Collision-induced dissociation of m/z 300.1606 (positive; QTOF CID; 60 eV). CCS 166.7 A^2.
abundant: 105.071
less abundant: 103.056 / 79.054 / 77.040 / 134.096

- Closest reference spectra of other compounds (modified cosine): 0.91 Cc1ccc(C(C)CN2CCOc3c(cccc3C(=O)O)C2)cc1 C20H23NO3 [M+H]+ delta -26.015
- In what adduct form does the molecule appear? [M+H]+
- Which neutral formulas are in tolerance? C12H27Cl2N3O (+0.7 ppm), C10H23ClFN5O2 (+3.0 ppm), C18H21NO3 (+3.9 ppm); 24 CHNOPSFCl formulas within 10 ppm
- Best-fit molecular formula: C18H21NO3
- Top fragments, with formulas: 134.096 C9H12N+, 105.071 C8H9+, 79.054 C6H7+, 77.040 C6H5+
- Key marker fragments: 77.040 = phenyl
- Identify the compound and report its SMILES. C1C2C=CC1C(C(=O)N(CCc1ccccc1)CC(=O)O)C2
